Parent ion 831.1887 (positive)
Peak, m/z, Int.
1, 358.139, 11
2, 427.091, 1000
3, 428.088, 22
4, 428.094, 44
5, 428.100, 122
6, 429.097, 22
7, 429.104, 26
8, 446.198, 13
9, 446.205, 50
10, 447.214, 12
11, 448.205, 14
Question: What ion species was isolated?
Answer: [2M+Na]+
Question: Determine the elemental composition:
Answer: C18H12F4N6O
Question: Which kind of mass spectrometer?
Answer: Bruker timsTOF Pro 2
Question: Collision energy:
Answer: stepped 20/40/60 eV
